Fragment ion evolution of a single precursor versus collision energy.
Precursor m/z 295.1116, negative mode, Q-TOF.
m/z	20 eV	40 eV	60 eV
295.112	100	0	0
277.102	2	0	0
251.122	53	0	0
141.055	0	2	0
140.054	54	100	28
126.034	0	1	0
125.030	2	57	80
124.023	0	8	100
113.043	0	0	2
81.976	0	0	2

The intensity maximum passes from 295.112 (C14H19N2O3S-) at low energy to 124.023 (C6H6NS-) at high energy.
Question: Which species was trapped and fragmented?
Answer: [M-H]-
Question: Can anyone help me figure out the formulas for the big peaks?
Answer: 251.122 C13H19N2OS-; 140.054 C7H10NS-; 125.030 C6H7NS-; 124.023 C6H6NS-
Question: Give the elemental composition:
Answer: C14H20N2O3S
Question: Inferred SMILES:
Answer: CC(C)(C)c1csc(C(C)NC(=O)C2CC2C(=O)O)n1
